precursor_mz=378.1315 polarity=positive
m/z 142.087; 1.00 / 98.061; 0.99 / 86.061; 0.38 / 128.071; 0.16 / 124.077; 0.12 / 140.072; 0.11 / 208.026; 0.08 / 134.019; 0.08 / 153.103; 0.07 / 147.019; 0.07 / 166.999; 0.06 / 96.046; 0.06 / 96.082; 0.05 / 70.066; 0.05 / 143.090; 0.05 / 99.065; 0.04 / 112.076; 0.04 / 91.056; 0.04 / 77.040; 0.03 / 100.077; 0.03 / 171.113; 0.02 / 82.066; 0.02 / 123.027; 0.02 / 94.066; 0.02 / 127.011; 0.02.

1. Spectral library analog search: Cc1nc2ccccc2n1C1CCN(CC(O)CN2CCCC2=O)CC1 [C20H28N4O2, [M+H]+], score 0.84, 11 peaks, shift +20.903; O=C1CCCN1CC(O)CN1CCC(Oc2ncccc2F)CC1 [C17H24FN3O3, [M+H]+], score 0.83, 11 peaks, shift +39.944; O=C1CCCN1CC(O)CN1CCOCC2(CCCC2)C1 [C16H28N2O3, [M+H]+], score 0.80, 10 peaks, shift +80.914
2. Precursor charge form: [M+H]+
3. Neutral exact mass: 377.1232
4. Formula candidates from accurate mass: C18H23N3O2S2 (+2.8 ppm), C14H23N3O7S (-3.8 ppm), C11H20N7O6P (+7.8 ppm), C17H22ClF2NO4 (+9.8 ppm); 108 CHNOPSFCl formulas within 10 ppm
5. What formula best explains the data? C18H23N3O2S2
6. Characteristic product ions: 70.066 = pyrrolinium (proline/pyrrolidine immonium)
7. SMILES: Cc1nc(-c2cc3c(s2)CCN(CC(O)CN2CCCC2=O)C3)cs1
8. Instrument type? Bruker timsTOF Pro 2
9. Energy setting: 60 eV
10. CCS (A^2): 194.4
